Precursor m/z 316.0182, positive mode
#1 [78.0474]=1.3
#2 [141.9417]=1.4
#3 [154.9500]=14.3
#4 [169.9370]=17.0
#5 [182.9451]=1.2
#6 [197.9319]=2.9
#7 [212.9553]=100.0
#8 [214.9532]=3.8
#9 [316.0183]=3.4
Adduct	[M+H]+
Neutral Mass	315.0106
Formula	C12H14BrNO4
Precursor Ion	C12H15BrNO4+
Smiles	COc1cc(Br)ccc1C(=O)NCCCC(=O)O
Instrument	Bruker timsTOF Pro 2
Collision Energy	20/40/60 eV combined
Ccs	160.4
